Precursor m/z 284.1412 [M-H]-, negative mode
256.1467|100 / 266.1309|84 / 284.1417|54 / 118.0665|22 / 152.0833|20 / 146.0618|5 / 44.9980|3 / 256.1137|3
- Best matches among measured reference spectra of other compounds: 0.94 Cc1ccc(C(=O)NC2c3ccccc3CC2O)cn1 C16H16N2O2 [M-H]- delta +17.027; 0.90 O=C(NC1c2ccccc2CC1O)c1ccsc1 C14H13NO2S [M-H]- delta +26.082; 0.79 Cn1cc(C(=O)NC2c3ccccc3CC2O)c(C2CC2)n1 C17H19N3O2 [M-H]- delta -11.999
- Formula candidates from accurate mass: C11H22F3N3S (-0.6 ppm), C10H25Cl2N5 (-0.8 ppm), C8H21ClFN7O (+1.6 ppm), C7H21FN7O2P (+2.2 ppm), C16H19N3O2 (+2.6 ppm); 11 CHNOPSFCl formulas within 5 ppm
- Elemental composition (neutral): C16H19N3O2
- Main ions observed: 266.1309 C16H16N3O-; 256.1467 C15H18N3O-; 118.0665 C8H8N-
- What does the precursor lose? H2O (water) to 266.1309; CO (carbon monoxide) to 256.1467
- Structural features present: amide, alcohol, benzene ring, pyrazole
- Enter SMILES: CCc1nn(C)cc1C(=O)NC1c2ccccc2CC1O
- Instrument: Orbitrap ID-X
- CE: NCE 20%
